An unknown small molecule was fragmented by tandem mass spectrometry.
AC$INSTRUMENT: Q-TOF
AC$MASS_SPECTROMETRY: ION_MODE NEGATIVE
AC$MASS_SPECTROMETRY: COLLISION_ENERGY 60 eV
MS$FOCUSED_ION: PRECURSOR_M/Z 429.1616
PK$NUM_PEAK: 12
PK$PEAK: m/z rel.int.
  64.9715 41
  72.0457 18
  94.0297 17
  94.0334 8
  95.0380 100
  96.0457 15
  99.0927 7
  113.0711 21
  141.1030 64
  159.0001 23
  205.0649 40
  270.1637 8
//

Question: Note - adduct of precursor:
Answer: [M-H]-
Question: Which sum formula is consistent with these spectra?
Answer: C21H26N4O4S
Question: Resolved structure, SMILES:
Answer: Cc1noc(C)c1S(=O)(=O)N1CCCN(C(=O)CCc2c[nH]c3ccccc23)CC1
Question: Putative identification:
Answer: 1-{4-[(3,5-dimethyl-1,2-oxazol-4-yl)sulfonyl]-1,4-diazepan-1-yl}-3-(1H-indol-3-yl)propan-1-one
